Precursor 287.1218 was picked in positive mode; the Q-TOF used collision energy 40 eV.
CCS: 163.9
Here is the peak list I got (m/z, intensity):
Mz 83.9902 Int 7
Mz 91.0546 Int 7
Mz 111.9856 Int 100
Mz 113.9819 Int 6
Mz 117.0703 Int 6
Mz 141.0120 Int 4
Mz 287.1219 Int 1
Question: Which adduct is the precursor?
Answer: [M+H]+
Question: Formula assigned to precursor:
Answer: C16H19N2OS+
Question: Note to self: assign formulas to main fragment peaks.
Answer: 111.9856 C4H2NOS+; 91.0546 C7H7+; 83.9902 C3H2NS+
Question: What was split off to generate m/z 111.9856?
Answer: C12H17N
Question: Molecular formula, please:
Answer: C16H18N2OS
Question: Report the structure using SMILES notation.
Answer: CC1CN(C(=O)c2cscn2)CCC1c1ccccc1
